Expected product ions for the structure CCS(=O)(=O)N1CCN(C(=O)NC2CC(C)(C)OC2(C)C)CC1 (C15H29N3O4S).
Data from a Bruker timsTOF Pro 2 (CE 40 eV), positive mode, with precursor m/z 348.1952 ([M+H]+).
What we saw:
67.054:71[C5H7+] 85.076:57[C4H9N2+] 86.084:81[C4H10N2+] 109.102:425[C8H13+] 112.063:159[C5H8N2O+] 112.112:105[C7H14N+] 113.071:638[C5H9N2O+] 127.051:57[C5H7N2O2+] 179.085:351 205.065:999 207.062:74 274.122:148[C11H20N3O3S+]
Ion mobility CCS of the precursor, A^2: 177.1
